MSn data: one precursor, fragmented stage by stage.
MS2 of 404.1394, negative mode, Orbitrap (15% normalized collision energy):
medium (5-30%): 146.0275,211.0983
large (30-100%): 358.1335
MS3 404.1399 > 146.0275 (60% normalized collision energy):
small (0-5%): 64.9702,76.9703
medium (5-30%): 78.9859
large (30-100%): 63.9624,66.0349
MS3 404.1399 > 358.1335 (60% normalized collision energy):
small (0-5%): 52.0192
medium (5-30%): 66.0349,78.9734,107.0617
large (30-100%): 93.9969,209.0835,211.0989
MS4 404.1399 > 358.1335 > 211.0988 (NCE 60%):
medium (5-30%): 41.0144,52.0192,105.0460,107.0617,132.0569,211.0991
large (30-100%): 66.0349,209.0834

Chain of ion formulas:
C18H22N5O4S- -(C13H14N4O2)-> C5H8NO2S-
C18H22N5O4S- -(CH2O2)-> C17H20N5O2S- -(C5H9NO2S)-> C12H11N4-
Question: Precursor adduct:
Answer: [M+HCOO]-
Question: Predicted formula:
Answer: C17H21N5O2S
Question: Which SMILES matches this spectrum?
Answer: CS(=O)(=O)NC1CC(Nc2nc(-c3cccnc3)nc3c2CCC3)C1
